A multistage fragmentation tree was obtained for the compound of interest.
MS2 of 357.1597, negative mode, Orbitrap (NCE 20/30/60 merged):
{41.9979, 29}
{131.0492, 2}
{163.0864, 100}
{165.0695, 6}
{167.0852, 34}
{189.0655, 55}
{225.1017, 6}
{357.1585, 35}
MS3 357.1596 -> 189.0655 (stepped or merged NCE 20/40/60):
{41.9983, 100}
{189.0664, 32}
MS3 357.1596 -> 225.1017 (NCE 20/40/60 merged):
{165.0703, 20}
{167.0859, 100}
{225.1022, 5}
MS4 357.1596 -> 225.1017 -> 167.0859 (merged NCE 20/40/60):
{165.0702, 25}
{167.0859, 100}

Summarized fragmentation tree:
C23H21N2O2- -(C13H12)-> C10H9N2O2-
C23H21N2O2- -(C9H8O)-> C14H13N2O- -(CH2N2O)-> C13H11-
{"adduct": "[M-H]-", "formula": "C23H22N2O2", "smiles": "O=C(CCc1ccccc1)NNC(=O)C(c1ccccc1)c1ccccc1"}
